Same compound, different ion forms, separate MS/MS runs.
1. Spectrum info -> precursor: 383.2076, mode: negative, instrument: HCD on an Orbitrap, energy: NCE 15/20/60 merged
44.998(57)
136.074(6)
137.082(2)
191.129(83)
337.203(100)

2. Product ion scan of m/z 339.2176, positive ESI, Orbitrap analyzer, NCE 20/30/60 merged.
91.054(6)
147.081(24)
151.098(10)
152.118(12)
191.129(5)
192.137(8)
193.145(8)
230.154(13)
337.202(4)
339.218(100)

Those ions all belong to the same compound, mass 338.2094 from 383.2076 as [M+HCOO]-; 338.2103 from 339.2176 as [M+H]+.
Question: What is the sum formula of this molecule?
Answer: C20H26N4O
Question: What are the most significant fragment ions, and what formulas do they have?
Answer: from the [M+H]+ precursor, 193.145 C10H17N4+; 192.137 C10H16N4+; 152.118 C8H14N3+; 151.098 C7H11N4+; 147.081 C10H11O+
Question: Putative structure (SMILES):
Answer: Cc1nc(N2CCCC2)nc(C)c1NC(=O)CCCc1ccccc1
